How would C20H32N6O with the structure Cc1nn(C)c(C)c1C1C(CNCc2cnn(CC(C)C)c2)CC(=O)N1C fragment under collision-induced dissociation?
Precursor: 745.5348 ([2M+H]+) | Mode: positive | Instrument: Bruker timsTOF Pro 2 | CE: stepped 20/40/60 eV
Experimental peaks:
373.2722; 100 (C20H33N6O+)
137.1079; 84 (C8H13N2+)
208.1451; 10 (C11H18N3O+)
166.1343; 6 (C9H16N3+)
81.0454; 5 (C4H5N2+)
263.1874; 5 (C14H23N4O+)
Ion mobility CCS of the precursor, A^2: 282.5
